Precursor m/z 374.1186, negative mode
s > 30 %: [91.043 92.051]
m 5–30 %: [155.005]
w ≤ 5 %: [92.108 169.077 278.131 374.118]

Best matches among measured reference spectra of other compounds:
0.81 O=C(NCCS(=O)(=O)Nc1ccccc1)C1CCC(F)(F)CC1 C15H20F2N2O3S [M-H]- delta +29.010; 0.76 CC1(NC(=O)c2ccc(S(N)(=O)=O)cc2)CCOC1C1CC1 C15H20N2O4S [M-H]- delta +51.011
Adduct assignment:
[M-H]-
Candidate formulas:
C13H24F2NO7P (+0.1 ppm), C11H21N9O2S2 (-0.2 ppm), C13H24F3N3O2S2 (-0.9 ppm), C18H21N3O4S (+1.6 ppm), C10H25N5O6S2 (+3.3 ppm); 104 CHNOPSFCl formulas within 10 ppm
So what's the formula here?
C18H21N3O4S
Degree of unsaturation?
10
Which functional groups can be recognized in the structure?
amide, methoxy, aniline nitrogen, sulfonamide, benzene ring, pyridine, piperidine
Which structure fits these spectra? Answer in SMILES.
COc1ncccc1C(=O)N1CCCC(S(=O)(=O)Nc2ccccc2)C1
MS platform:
Bruker timsTOF Pro 2
Collision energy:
40 eV
CCS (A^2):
184.1
